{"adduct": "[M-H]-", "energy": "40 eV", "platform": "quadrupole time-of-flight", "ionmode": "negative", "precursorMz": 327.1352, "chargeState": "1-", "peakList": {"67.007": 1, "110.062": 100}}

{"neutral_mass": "328.1423", "formula": "C18H20N2O4", "smiles": "CC(C)c1cc(C(=O)N2C(C(=O)O)CCC2c2ccccc2)no1"}
